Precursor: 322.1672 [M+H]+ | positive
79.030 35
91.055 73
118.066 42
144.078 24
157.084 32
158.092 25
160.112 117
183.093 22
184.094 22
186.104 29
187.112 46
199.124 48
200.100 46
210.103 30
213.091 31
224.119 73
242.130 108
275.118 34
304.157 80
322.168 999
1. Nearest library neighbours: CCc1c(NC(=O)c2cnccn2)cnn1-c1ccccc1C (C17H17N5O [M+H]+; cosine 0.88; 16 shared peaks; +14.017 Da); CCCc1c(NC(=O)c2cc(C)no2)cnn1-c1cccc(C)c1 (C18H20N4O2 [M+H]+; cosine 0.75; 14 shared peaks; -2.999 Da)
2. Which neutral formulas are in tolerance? C10H21ClFN9 (+2.1 ppm), C16H24N3O2P (-2.1 ppm), C18H19N5O (+3.0 ppm), C14H25ClFN3O2 (-6.3 ppm), C16H29Cl2NO (-8.4 ppm); 25 CHNOPSFCl formulas within 10 ppm
3. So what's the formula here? C18H19N5O
4. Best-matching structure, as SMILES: CCCc1c(NC(=O)c2cnccn2)cnn1-c1cccc(C)c1
5. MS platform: Bruker timsTOF Pro 2
6. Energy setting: 20/40/60 eV combined
7. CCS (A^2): 180.7
